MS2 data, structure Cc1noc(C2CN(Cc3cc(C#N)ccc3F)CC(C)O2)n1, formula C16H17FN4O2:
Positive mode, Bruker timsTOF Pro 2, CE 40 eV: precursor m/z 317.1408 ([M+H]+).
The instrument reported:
<107.030, 6> (C7H4F+) | <134.041, 100> (C8H5FN+) | <203.098, 4> (C12H12FN2+) | <205.114, 6> (C12H14FN2+) | <233.109, 4> (C13H14FN2O+)
CCS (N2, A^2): 180.8
